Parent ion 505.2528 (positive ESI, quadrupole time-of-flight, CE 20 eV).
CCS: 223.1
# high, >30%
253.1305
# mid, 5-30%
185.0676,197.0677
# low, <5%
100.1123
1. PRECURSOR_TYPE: [2M+H]+
2. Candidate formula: C11H16N4O3
3. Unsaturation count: 6
4. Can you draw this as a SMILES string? CN(C(=O)c1[nH]c(=O)[nH]c(=O)c1N)C1CC1(C)C
5. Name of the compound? 5-amino-N-(2,2-dimethylcyclopropyl)-N-methyl-2,6-dioxo-1,2,3,6-tetrahydropyrimidine-4-carboxamide
